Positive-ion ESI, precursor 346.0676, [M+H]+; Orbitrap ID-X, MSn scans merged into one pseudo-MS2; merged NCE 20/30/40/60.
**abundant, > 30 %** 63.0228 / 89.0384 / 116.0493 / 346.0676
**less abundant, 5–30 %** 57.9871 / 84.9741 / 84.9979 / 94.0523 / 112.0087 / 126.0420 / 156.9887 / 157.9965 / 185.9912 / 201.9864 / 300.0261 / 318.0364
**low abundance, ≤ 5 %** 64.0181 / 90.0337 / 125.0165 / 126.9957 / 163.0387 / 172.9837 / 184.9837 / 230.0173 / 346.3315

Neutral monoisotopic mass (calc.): 345.0606
Formula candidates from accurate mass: C12H11F3N5O2P (+0.2 ppm), C16H15N3O2S2 (-0.7 ppm), C13H13F2N3O4S (+2.4 ppm), C16H10ClF2N5 (+3.0 ppm), C10H13Cl2N9O (-4.9 ppm); 54 CHNOPSFCl formulas within 5 ppm
So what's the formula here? C16H15N3O2S2
Structure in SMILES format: CCOC(=O)c1cnc(SC)nc1SCc1ccc(C#N)cc1
